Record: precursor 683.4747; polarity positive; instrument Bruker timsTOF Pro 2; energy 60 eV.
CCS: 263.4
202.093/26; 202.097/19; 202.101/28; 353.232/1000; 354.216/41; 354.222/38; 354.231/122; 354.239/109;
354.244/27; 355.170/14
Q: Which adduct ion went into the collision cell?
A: [2M+Na]+
Q: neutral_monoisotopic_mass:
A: 330.2420
Q: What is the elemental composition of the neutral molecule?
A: C19H30N4O
Q: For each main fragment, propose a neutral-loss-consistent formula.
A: 353.232 C19H30N4NaO+
Q: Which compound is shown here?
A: N-[3-(3,5-dimethyl-1H-pyrazol-1-yl)propyl]-4-azatricyclo[4.3.1.1,3,8]undecane-4-carboxamide
Q: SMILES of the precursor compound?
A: Cc1cc(C)n(CCCNC(=O)N2CC3CC4CC(C3)CC2C4)n1
